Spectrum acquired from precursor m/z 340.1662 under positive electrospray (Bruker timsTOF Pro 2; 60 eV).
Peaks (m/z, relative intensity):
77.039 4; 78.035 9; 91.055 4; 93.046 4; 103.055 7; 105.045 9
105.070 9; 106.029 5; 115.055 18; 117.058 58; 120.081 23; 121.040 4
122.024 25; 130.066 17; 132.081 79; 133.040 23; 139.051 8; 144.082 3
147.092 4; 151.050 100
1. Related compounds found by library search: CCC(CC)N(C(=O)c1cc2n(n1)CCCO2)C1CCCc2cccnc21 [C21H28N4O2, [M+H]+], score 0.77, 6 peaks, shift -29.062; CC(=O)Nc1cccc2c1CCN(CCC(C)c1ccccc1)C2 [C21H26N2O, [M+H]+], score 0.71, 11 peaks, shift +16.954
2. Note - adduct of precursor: [M+H]+
3. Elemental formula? C19H21N3O3
4. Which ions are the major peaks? 151.050 C7H7N2O2+, 133.040 C7H5N2O+, 132.081 C9H10N+, 130.066 C9H8N+, 122.024 C6H4NO2+, 120.081 C8H10N+, 117.058 C8H7N+, 115.055 C9H7+
5. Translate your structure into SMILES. CCOC(=O)c1ccc(N2CCc3c(cccc3NC(C)=O)C2)nc1
